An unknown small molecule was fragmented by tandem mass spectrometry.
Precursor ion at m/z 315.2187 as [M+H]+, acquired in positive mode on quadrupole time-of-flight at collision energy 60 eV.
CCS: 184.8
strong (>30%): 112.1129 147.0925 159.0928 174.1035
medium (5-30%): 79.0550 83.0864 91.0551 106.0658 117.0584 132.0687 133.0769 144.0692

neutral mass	314.2107
precursor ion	C18H27N4O+
fragments	174.1035 C10H12N3+, 159.0928 C10H11N2+, 147.0925 C9H11N2+, 144.0692 C9H8N2+, 133.0769 C8H9N2+, 132.0687 C8H8N2+, 112.1129 C7H14N+, 106.0658 C7H8N+
formula	C18H26N4O
rdbe	8
groups	amide; tertiary amine; benzene ring; pyrrolidine; imidazole
smiles	Cc1ccc2c(c1)nc(CNC(=O)CN1CCC(C)(C)C1)n2C
